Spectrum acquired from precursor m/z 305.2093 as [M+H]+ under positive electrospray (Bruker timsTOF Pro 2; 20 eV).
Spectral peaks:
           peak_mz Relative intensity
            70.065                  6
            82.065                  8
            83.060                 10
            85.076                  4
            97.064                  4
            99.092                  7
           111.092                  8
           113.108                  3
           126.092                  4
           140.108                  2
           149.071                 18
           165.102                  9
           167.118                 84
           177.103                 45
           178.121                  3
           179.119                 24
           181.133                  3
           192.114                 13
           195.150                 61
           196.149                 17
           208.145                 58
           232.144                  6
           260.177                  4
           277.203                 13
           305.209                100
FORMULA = C15H24N6O
SMILES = O1CCCC(CNCc2cnnn2CC)C1c1nccn1C
